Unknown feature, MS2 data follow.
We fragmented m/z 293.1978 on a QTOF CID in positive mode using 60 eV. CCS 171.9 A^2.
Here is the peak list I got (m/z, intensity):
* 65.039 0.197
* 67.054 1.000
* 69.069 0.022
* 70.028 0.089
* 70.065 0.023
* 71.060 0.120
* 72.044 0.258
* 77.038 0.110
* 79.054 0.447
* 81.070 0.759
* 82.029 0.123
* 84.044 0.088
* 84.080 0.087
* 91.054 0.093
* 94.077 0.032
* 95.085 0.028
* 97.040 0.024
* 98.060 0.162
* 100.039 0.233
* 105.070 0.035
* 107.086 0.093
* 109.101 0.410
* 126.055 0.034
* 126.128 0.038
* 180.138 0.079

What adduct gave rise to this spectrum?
[M+H]+
Formula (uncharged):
C15H24N4O2
Deduced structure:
CC1CC2(CCC2)CN1C(=O)CCc1nc(N(C)C)no1
